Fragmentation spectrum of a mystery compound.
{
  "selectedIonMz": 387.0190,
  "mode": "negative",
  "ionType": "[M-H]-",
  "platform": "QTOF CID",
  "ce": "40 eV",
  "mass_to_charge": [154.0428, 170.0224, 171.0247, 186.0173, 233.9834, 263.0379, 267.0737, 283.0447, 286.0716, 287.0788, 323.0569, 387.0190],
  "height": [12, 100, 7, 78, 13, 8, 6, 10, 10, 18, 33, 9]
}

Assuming [M-H]-, subtracting the adduct gives 387.0190 + 1.0073 = 388.0263 Da for the neutral.
Taking C16H12ClF3N2O2S from the 234 candidates at 10 ppm (+0.7 ppm error, RDBE 10).
The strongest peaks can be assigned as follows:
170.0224 C8H3F3N-, loss of C8H8ClNO2S
154.0428 C8H9ClN-, loss of C8H2F3NO2S
Substructure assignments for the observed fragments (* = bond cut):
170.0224 *c1ccc(C#N)c(C(F)(F)F)c1
154.0428 *Nc1c(C)cc(C)cc1Cl
Final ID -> Cc1cc(C)c(NS(=O)(=O)c2ccc(C#N)c(C(F)(F)F)c2)c(Cl)c1 | C16H12ClF3N2O2S
Other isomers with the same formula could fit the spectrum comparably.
